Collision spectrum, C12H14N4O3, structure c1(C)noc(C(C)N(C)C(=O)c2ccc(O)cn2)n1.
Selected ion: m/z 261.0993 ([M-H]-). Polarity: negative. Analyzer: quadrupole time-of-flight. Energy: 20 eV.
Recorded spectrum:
94.030 5 C5H4NO-
120.045 4 C7H6NO-
121.018 2
136.041 8 C7H6NO2-
138.019 3
151.051 12 C7H7N2O2-
162.044 17 C8H6N2O2-
177.067 100 C9H9N2O2-
261.100 35 C12H13N4O3-
